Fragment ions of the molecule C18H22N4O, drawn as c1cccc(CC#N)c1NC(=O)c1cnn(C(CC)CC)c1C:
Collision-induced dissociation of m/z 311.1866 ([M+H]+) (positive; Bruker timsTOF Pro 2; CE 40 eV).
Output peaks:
83.061 28 C4H7N2+
106.066 103 C7H8N+
109.040 999 C5H5N2O+
132.045 22 C8H6NO+
133.077 883 C8H9N2+
